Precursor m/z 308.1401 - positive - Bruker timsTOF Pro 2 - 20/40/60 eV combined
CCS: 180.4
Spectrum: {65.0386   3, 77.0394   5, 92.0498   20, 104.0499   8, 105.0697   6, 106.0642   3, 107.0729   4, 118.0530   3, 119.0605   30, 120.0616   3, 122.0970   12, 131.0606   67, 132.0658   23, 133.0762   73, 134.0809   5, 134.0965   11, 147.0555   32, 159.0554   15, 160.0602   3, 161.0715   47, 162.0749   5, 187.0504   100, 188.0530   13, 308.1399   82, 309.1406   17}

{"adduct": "[M+H]+", "formula": "C18H17N3O2", "name": "N-(3,5-dimethylphenyl)-2-(2-oxo-1,2-dihydroquinoxalin-1-yl)acetamide", "smiles": "Cc1cc(C)cc(NC(=O)Cn2c(=O)cnc3ccccc32)c1"}
